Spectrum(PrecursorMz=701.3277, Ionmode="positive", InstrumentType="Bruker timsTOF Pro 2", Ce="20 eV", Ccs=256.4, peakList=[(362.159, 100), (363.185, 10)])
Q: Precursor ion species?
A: [2M+Na]+
Q: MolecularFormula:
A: C18H21N5O2
